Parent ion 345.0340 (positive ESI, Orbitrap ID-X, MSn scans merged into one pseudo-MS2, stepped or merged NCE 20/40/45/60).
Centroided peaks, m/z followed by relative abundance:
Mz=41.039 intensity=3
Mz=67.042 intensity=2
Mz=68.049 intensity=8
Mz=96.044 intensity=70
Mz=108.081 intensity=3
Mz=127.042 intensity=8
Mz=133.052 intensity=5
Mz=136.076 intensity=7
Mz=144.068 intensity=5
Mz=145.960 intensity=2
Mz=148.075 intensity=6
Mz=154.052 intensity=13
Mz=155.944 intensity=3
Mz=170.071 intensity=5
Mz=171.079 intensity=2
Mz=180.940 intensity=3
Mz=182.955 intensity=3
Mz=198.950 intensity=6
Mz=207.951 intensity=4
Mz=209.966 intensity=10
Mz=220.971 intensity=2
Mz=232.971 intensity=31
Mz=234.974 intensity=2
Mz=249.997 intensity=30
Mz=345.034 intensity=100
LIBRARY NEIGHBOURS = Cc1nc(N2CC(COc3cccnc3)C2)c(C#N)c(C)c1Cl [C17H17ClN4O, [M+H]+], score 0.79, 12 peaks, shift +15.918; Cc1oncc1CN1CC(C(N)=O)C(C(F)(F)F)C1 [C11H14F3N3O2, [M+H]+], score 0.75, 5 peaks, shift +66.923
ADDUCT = [M+H]+
NEUTRAL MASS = 344.0273
FORMULA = C15H13BrN4O
FRAGMENTS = 249.997 C10H9BrN3+; 232.971 C10H6BrN2+; 209.966 C7H5BrN3+; 154.052 C10H6N2+; 148.075 C9H10NO+; 136.076 C8H10NO+; 96.044 C5H6NO+; 68.049 C4H6N+
GROUPS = nitrile; pyridine; aryl bromide
SMILES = N#Cc1cc(Br)cnc1N1CC(COc2cccnc2)C1
